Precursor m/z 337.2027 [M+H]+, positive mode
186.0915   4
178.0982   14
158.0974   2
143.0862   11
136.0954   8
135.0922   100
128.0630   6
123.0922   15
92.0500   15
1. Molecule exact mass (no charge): 336.1950
2. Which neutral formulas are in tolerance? C17H33FOS2 (-0.8 ppm), C20H24N4O (+1.2 ppm), C17H25FN4O2 (-2.2 ppm); 27 CHNOPSFCl formulas within 10 ppm
3. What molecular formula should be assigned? C20H24N4O
4. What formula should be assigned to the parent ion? C20H25N4O+
5. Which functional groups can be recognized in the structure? urea, benzene ring, pyridine
6. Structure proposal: c1ccc2c(c1)CN(C(=O)NCc1cccnc1N(C)C)CC21CC1
7. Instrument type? Bruker timsTOF Pro 2
8. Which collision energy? 40 eV
9. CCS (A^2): 183.8
